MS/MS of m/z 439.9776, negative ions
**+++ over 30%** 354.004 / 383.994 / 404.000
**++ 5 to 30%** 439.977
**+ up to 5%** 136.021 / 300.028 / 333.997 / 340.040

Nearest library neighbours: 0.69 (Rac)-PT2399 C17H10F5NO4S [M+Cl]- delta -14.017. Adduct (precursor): [M+Cl]-. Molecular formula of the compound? C16H8F5NO4S. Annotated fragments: 404.000 C16H7F5NO4S-; 383.994 C16H6F4NO4S-; 354.004 C15H7F3NO4S-. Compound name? HIF-2alpha-IN-1. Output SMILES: N#Cc1cc(F)cc(Oc2ccc3c(c2C(F)F)C(O)C(F)(F)S3(=O)=O)c1. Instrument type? Orbitrap ID-X. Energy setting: NCE 15.
